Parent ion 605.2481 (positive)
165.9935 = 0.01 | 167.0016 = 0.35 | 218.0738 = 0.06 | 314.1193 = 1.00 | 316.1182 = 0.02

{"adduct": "[2M+Na]+", "neutral_mass": "291.1293", "formula": "C16H21NO2S", "precursor_ion": "C32H42N2NaO4S2+", "smiles": "C(c1ccc(C(C)(C)C)cc1)S(=O)Cc1cc(C)on1", "name": "3-{[(4-tert-butylphenyl)methanesulfinyl]methyl}-5-methyl-1,2-oxazole", "instrument": "Bruker timsTOF Pro 2", "collision_energy": "40 eV", "ccs": "255.1"}
